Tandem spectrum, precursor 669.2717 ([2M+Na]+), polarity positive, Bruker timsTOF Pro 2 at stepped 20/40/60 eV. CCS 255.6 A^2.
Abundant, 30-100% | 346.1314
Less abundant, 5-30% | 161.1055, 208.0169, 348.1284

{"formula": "C14H21N5O2S", "name": "N-(4,6-dimethylpyrimidin-2-yl)-3,5-diethyl-1-methyl-1H-pyrazole-4-sulfonamide", "smiles": "CCc1nn(C)c(CC)c1S(=O)(=O)Nc1nc(C)cc(C)n1"}
